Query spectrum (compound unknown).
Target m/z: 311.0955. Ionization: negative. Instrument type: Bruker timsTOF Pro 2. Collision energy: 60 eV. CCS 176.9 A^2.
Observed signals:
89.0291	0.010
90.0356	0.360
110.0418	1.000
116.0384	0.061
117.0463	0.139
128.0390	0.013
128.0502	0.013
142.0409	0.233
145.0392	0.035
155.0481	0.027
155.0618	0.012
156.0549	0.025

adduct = [M-H]-
neutral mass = 312.1023
precursor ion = C16H12FN4O2-
fragments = 145.0392 C8H5N2O-; 142.0409 C8H4N3-; 117.0463 C7H5N2-; 116.0384 C7H4N2-; 110.0418 C6H5FN-
formula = C16H13FN4O2
rdbe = 12
groups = amide; benzene ring; pyrazole; aryl fluoride
smiles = O=C(CNC(=O)c1ccc2[nH]ncc2c1)Nc1cccc(F)c1
name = N-(3-fluorophenyl)-2-[(1H-indazol-5-yl)formamido]acetamide
